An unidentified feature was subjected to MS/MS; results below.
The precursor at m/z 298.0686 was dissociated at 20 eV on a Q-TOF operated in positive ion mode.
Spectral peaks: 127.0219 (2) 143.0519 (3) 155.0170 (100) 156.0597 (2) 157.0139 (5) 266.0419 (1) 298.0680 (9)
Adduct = [M+H]+
Formula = C12H15N3O2S2
Smiles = CCc1nnc(SCc2ccc(C(=O)OC)s2)n1C
